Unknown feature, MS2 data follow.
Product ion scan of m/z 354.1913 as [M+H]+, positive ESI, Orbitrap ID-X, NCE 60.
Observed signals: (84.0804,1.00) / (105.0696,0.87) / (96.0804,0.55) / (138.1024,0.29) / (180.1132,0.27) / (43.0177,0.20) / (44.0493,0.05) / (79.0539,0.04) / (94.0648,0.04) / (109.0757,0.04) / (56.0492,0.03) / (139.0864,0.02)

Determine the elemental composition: C19H23N5O2
2D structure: Cc1ccc(Cc2noc(CN3CCCCC3c3nc(C)no3)n2)cc1
